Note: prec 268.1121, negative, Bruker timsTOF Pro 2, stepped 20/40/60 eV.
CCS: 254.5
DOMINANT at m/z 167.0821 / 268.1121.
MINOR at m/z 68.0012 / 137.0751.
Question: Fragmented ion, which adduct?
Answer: [M-H]-
Question: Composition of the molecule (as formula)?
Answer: C12H19N3O2S
Question: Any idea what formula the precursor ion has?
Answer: C12H18N3O2S-
Question: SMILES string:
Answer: CC(C)c1nnc(NC(=O)CCC2CCCO2)s1
Question: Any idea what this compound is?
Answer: 3-(oxolan-2-yl)-N-[5-(propan-2-yl)-1,3,4-thiadiazol-2-yl]propanamide
